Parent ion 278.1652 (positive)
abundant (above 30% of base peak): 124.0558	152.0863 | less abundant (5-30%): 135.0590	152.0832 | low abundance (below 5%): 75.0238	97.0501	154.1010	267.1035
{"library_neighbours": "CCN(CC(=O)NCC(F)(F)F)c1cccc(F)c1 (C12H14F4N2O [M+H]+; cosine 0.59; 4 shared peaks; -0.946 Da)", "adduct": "[M+H]+", "neutral_mass": "277.1590", "formula": "C15H20FN3O", "smiles": "CCN(Cc1nc(C(C)(C)C)no1)c1cccc(F)c1", "instrument": "Bruker timsTOF Pro 2", "collision_energy": "40 eV"}
